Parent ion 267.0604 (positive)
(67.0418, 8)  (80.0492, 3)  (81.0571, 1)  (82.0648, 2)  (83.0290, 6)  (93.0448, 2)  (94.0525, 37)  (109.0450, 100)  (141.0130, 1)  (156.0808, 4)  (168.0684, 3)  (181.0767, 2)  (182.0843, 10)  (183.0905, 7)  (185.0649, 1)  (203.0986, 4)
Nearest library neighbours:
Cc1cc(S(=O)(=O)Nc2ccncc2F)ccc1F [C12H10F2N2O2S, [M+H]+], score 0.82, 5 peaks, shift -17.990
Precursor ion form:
[M+H]+
Mass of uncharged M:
266.0525
Possible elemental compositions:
C12H11FN2O2S (+2.2 ppm), C17H8F2O (-4.5 ppm), C13H12FO3P (+8.7 ppm); 38 CHNOPSFCl formulas within 10 ppm
Write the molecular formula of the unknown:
C12H11FN2O2S
Major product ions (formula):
109.0450 C7H6F+, 94.0525 C5H6N2+, 80.0492 C5H6N+
Characteristic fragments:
109.0450 = fluorobenzyl
Can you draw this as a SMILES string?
N(c1cccnc1)S(=O)(=O)Cc1ccc(F)cc1
Instrument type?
Bruker timsTOF Pro 2
CE:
40 eV
CCS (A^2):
154.3
